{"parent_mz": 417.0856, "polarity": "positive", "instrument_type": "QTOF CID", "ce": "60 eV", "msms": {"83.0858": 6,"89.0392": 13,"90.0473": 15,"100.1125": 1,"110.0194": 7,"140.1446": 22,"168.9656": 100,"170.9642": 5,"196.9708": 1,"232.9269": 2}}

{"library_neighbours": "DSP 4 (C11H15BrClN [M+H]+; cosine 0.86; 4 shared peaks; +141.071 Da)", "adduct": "[M+H]+", "formula": "C17H25BrN2O3S", "smiles": "Cc1cc(Br)ccc1S(=O)(=O)NC(C)(C)C(=O)NCC1CCCC1", "name": "2-(4-bromo-2-methylbenzenesulfonamido)-N-(cyclopentylmethyl)-2-methylpropanamide"}
